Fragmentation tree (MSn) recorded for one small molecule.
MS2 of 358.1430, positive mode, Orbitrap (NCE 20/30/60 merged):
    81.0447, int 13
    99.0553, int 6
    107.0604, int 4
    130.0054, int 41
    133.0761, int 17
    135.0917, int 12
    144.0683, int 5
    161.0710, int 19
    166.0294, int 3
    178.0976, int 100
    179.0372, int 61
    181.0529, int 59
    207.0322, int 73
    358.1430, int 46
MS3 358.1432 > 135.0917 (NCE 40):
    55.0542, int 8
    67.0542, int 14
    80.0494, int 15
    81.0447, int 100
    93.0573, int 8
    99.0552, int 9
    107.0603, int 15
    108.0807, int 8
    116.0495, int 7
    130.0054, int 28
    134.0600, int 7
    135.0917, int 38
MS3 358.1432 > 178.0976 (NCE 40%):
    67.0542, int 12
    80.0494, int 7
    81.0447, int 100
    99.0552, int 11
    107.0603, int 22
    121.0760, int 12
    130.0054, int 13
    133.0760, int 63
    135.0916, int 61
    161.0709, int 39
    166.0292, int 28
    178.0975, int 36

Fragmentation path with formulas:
C18H21ClN5O+ -(C10H10ClN3O)-> C8H11N2+
C18H21ClN5O+ -(C9H9ClN2)-> C9H12N3O+
adduct: [M+H]+
formula: C18H20ClN5O
smiles: CCc1nc2ccc(Cl)cn2c1C(=O)N1CCCC(c2ccn[nH]2)C1
